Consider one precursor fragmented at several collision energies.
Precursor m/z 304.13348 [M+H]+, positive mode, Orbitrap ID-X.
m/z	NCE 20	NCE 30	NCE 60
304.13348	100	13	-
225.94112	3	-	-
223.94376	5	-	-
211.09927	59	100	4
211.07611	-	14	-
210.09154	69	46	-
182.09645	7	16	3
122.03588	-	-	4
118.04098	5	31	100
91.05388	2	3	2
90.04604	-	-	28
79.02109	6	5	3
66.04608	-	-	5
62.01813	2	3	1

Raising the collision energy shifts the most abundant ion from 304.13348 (C20H18NO2+) to 118.04098 (C8H6O+).
State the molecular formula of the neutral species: C20H17NO2. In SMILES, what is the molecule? O=C(Nc1ccccc1)c1ccc(COc2ccccc2)cc1. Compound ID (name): 4-(phenoxymethyl)-N-phenylbenzamide.
